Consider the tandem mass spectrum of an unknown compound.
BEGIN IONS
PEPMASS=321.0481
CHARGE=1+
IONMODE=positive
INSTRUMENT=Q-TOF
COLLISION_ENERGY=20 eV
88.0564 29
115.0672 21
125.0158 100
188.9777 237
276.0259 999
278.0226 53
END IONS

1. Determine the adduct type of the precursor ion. [M+H]+
2. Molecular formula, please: C12H14ClFN2O3S
3. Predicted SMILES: NC(=O)C1CC(F)CN1S(=O)(=O)c1cccc(Cl)c1C
